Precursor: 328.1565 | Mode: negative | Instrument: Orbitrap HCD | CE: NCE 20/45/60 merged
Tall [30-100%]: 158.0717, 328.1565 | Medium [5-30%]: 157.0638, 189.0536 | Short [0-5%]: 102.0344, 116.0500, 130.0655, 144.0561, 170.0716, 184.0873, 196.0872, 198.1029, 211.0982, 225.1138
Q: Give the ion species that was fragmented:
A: [M-H]-
Q: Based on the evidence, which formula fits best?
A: C20H19N5
Q: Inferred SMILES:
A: N#Cc1ccc(CN2CCCC2c2nc(-c3ccccc3)n[nH]2)cc1
